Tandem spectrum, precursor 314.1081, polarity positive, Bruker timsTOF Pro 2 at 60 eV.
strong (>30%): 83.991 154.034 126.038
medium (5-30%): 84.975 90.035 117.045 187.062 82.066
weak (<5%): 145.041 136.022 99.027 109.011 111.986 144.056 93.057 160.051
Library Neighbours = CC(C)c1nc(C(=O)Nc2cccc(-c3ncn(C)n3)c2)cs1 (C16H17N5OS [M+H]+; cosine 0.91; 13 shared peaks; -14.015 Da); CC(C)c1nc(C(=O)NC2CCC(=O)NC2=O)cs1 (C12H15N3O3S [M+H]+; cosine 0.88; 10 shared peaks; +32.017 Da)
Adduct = [M+H]+
Formula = C15H15N5OS
Smiles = CC(C)c1nc(C(=O)Nc2cccc(-c3nnc[nH]3)c2)cs1
Name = 2-(propan-2-yl)-N-[3-(4H-1,2,4-triazol-3-yl)phenyl]-1,3-thiazole-4-carboxamide
